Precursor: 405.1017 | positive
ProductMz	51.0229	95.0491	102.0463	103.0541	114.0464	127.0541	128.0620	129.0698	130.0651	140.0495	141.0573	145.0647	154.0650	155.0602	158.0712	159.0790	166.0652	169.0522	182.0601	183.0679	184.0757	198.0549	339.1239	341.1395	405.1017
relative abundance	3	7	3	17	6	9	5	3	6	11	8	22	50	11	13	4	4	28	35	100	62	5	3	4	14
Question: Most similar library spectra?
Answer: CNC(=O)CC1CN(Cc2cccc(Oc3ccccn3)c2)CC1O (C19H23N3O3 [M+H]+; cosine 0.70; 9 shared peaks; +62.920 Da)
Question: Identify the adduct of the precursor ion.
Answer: [M+H]+
Question: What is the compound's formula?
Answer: C21H16N4O3S
Question: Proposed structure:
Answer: CN1C(=O)c2cccc3c(S(=O)(=O)Nc4cc(-c5ccccc5)[nH]n4)ccc1c23
Question: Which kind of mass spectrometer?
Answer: Orbitrap ID-X, MSn scans merged into one pseudo-MS2
Question: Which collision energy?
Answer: stepped or merged NCE 20/30/40/60
